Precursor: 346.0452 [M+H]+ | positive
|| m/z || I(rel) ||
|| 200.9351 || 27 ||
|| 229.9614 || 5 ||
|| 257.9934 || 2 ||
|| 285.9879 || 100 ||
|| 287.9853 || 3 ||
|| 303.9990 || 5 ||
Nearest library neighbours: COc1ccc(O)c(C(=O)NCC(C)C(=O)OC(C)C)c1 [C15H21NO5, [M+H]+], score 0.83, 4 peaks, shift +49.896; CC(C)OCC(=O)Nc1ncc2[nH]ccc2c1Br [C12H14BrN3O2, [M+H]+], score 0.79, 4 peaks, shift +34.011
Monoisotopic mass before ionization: 345.0376
Suggest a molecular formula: C14H17BrFNO3
Rings/DBs: 6
Enter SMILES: CC(C)OC(=O)C(C)CNC(=O)c1c(F)cccc1Br
Instrument: Bruker timsTOF Pro 2
CE: 20 eV
CCS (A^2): 165.6
